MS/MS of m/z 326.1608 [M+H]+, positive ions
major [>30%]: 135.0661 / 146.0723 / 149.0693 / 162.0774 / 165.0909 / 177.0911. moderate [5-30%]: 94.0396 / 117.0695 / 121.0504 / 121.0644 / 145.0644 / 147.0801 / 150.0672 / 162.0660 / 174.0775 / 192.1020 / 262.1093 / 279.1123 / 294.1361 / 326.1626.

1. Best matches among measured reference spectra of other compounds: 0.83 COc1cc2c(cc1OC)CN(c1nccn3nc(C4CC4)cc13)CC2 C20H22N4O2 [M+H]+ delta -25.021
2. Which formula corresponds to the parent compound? C17H19N5O2
3. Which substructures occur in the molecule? methoxy, benzene ring
4. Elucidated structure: COc1cc2c(cc1OC)CN(c1nccn3c(C)nnc13)CC2
5. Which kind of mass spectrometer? Orbitrap ID-X
6. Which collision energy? NCE 45
